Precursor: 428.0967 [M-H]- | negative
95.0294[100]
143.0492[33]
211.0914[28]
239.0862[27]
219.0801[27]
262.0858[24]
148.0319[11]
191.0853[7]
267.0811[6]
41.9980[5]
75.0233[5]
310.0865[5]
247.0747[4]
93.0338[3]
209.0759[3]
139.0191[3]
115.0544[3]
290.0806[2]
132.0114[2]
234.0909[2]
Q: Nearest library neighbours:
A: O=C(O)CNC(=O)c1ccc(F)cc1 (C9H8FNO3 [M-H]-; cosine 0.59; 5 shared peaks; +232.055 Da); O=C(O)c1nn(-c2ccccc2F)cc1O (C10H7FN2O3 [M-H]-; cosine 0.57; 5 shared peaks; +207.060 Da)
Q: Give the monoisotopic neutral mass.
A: 429.1046
Q: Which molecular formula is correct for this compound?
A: C22H20FNO5S
Q: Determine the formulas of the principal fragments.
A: 262.0858 C17H12NO2-, 219.0801 C16H11O-, 211.0914 C15H12F-, 191.0853 C15H11-, 143.0492 C10H7O-, 95.0294 C6H4F-, 75.0233 C6H3-, 41.9980 CNO-
Q: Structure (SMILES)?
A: Cc1ccc(C(O)=C2C(=O)C(=O)N(C3CCS(=O)(=O)C3)C2c2ccccc2F)cc1
Q: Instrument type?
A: Orbitrap ID-X
Q: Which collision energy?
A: NCE 45%
